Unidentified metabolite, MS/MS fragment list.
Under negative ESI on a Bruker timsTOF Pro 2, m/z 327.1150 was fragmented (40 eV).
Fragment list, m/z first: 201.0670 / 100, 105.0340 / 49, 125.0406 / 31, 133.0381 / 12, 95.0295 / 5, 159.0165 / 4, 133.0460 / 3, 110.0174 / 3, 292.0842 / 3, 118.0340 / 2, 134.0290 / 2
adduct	[M-H]-
neutral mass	328.1223
precursor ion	C18H16FN2O3-
fragments	201.0670 C11H9N2O2-; 125.0406 C7H6FO-; 105.0340 C7H5O-
formula	C18H17FN2O3
rdbe	11
groups	amide; methoxy; benzene ring; aryl fluoride
smiles	COc1ccc(C(=O)Nc2ccc(NC(=O)C3CC3)cc2)c(F)c1
name	N-(4-cyclopropaneamidophenyl)-2-fluoro-4-methoxybenzamide
